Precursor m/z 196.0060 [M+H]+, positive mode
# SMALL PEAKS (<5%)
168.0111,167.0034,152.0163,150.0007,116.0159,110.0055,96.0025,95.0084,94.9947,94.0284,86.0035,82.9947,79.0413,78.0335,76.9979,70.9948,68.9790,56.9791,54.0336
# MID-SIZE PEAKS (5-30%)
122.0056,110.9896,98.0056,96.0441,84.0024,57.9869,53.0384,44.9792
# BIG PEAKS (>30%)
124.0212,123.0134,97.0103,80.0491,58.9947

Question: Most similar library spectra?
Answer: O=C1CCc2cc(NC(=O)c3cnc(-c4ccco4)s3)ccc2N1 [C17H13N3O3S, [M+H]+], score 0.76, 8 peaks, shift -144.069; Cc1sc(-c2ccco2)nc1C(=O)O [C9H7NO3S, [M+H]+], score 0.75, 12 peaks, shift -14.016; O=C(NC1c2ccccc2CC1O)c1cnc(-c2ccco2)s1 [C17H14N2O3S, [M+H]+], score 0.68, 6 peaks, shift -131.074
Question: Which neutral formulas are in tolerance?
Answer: C6H7F2NS2 (-0.4 ppm), C8H5NO3S (-1.5 ppm), C5H3F2NO5 (+4.1 ppm)
Question: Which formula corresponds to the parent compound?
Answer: C8H5NO3S
Question: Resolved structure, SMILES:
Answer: c1(C(=O)O)cnc(-c2ccoc2)s1
Question: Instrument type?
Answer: Orbitrap ID-X
Question: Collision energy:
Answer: 60% (normalized)
